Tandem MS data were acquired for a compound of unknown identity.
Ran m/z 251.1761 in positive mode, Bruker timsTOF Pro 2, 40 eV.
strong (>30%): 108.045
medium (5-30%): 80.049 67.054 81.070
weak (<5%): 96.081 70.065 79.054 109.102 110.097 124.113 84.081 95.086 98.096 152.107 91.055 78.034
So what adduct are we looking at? [M+H]+. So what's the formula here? C14H22N2O2. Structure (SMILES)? Cn1cccc1C(=O)N1CCCC(CCO)CC1. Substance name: 2-[1-(1-methyl-1H-pyrrole-2-carbonyl)azepan-4-yl]ethan-1-ol.
